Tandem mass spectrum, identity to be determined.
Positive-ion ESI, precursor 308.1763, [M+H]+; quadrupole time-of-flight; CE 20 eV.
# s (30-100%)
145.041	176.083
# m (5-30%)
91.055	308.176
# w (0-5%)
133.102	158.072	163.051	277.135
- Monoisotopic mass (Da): 307.1685
- m/z 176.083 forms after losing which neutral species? C10H12
- What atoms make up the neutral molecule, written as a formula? C19H21N3O
- RDB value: 11
- Key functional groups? amide; benzene ring; pyrazole
- Report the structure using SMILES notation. CCC(Cc1ccccc1)N(C)C(=O)c1cccc2cn[nH]c12
